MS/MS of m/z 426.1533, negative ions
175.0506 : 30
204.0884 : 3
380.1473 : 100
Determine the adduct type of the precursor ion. [M+HCOO]-. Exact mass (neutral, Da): 381.1549. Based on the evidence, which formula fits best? C18H19N7O3. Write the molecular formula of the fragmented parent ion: C19H20N7O5-. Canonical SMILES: COc1ccc(NC(=O)NCc2cccc(C(N)=O)c2)cc1-n1nnnc1C. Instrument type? Orbitrap ID-X. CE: NCE 15.
